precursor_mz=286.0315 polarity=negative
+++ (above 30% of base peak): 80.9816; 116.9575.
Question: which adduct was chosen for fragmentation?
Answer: [M-H]-
Question: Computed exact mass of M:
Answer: 287.0383
Question: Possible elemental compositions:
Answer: C12H14ClNO3S (+1.7 ppm), C18H6FNO2 (+1.8 ppm), C7H9ClF3N5O2 (-3.2 ppm), C10H5N7O4 (-5.3 ppm), C9H12ClF2NO5 (+5.5 ppm); 44 CHNOPSFCl formulas within 10 ppm
Question: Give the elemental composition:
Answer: C12H14ClNO3S
Question: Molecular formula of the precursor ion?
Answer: C12H13ClNO3S-
Question: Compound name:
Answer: 1-(5-chlorothiophene-2-carbonyl)-6-methylpiperidine-3-carboxylic acid
Question: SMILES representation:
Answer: CC1CCC(C(=O)O)CN1C(=O)c1ccc(Cl)s1
Question: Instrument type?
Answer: Bruker timsTOF Pro 2
Question: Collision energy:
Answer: 40 eV
Question: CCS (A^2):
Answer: 167.1
